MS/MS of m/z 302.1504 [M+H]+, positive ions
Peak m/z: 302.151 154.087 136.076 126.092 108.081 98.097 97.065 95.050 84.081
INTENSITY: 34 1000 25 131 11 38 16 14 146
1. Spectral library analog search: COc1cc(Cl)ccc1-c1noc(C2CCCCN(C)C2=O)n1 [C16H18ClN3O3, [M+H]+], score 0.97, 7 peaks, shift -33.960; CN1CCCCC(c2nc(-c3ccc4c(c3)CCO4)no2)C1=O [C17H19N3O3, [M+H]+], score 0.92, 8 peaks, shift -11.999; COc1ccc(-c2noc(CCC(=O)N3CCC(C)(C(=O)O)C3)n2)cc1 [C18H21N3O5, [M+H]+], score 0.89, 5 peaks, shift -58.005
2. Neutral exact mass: 301.1426
3. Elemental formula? C16H19N3O3
4. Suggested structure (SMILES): COc1ccccc1-c1noc(C2CCCCN(C)C2=O)n1
5. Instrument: Bruker timsTOF Pro 2
6. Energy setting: stepped 20/40/60 eV
7. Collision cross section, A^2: 166.8
